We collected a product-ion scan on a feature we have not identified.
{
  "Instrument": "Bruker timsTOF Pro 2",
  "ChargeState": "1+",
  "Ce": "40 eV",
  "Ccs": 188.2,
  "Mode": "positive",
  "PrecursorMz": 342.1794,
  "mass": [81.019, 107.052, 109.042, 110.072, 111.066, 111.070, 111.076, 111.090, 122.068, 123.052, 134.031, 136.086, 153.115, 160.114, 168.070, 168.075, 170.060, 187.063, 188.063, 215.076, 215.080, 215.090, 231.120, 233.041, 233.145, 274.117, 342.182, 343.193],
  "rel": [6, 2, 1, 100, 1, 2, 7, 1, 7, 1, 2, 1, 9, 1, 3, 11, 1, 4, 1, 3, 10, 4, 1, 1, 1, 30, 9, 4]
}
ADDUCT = [M+Na]+
PRECURSOR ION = C17H25N3NaO3+
FORMULA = C17H25N3O3
GROUPS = amide, tertiary amine, benzene ring
SMILES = CN(CC(N)=O)CC(=O)NCc1ccccc1OC1CCCC1
